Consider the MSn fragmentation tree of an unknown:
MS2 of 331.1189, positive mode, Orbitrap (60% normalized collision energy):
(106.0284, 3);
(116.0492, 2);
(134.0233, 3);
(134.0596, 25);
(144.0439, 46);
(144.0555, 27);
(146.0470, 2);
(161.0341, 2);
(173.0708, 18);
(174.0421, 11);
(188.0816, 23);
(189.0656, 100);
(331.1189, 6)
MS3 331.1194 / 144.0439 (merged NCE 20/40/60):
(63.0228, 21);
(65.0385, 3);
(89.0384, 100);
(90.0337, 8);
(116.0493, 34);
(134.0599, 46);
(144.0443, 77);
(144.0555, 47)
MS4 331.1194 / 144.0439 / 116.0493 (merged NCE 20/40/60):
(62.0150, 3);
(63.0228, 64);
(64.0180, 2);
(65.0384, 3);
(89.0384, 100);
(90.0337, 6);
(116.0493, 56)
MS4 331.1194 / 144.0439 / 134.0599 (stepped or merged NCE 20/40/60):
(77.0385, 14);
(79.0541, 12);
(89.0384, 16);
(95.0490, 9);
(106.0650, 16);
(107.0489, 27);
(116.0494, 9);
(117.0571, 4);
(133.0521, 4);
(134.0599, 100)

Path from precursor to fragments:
C19H15N4O2+, minus C10H9N3O gives C9H6NO+, minus CO gives C8H6N+
ADDUCT: [M+H]+
FORMULA: C19H14N4O2
SMILES: CCc1nc2cc(-c3noc(-c4cccc5[nH]ccc45)n3)ccc2o1
